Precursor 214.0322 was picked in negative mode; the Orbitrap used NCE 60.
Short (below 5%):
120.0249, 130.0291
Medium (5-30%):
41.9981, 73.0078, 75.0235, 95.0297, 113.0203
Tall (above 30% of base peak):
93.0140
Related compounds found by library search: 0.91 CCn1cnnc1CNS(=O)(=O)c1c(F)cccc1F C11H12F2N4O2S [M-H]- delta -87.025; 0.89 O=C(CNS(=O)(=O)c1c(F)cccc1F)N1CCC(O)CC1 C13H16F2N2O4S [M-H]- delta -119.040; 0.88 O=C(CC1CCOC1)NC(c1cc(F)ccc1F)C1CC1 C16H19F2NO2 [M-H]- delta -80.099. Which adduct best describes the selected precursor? [M-H]-. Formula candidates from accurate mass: C9H7F2NO3 (+0.4 ppm), C4H8ClF2N5O (+4.3 ppm), C6H8F3NO4 (-5.0 ppm); 7 CHNOPSFCl formulas within 5 ppm. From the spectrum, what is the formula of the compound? C9H7F2NO3. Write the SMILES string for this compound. O=C(O)CNC(=O)c1ccc(F)cc1F.
